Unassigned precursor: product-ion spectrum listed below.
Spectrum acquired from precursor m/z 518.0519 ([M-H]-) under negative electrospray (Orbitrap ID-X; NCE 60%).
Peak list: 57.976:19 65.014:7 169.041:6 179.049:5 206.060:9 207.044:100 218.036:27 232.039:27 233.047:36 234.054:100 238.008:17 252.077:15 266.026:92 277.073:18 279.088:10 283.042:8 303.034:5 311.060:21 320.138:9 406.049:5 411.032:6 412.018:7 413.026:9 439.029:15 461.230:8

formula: C25H18ClN5O2S2
class: Phenylpyridines
name: Capadenoson
smiles: N#Cc1c(N)nc(SCc2csc(-c3ccc(Cl)cc3)n2)c(C#N)c1-c1ccc(OCCO)cc1
